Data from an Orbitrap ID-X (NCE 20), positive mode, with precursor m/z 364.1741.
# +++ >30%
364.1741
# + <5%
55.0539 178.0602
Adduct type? [M+Na]+. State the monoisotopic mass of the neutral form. 341.1852. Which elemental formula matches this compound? C18H23N5O2. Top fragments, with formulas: 55.0539 C4H7+. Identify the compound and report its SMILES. Cc1ccn2ncc(C(=O)N3CCCC(C(=O)NCC4CC4)C3)c2n1.
